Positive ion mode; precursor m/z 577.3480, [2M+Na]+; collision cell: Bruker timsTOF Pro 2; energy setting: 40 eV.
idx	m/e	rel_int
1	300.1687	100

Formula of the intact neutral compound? C15H23N3O2
